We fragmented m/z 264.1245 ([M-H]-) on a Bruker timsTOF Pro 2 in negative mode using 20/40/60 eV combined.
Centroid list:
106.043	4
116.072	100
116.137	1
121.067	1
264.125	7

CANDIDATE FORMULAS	C7H19N7O2S (-1.2 ppm), C14H19NO4 (+1.4 ppm), C15H15N5 (-3.7 ppm), C8H20N5O3P (+5.3 ppm), C12H24FNS2 (-6.2 ppm); 12 CHNOPSFCl formulas within 10 ppm
FORMULA	C14H19NO4
FRAGMENTS	116.072 C5H10NO2-, 106.043 C7H6O-
SMILES	COc1cccc(CC(=O)NC(C(=O)O)C(C)C)c1
NAME	2-[2-(3-methoxyphenyl)acetamido]-3-methylbutanoic acid
